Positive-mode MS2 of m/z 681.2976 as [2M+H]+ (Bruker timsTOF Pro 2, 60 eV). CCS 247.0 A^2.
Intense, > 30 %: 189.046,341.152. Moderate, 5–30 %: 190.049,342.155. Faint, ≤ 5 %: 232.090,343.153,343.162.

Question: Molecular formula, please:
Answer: C17H17FN6O
Question: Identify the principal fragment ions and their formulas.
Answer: 341.152 C17H18FN6O+; 189.046 C10H6FN2O+
Question: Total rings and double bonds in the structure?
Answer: 12
Question: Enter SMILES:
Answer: CCc1nnc2n1CCN(C(=O)c1ccc(-n3cccn3)c(F)c1)C2
